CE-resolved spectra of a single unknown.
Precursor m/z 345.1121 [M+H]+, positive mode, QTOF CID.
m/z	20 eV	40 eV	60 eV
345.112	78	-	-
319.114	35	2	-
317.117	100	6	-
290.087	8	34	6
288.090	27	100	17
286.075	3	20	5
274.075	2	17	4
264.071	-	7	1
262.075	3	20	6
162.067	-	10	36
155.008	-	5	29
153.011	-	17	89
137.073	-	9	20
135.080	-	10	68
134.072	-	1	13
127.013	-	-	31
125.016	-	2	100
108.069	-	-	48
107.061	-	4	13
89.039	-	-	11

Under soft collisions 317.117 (C16H18ClN4O+) leads; under hard collisions 125.016 (C7H6Cl+) leads.
1. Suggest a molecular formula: C17H17ClN4O2
2. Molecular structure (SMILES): N1CCN(c2ccc(NC(=O)c3cccc(Cl)c3C)cn2)CC1=O
3. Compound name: 3-chloro-2-methyl-N-[6-(3-oxopiperazin-1-yl)pyridin-3-yl]benzamide
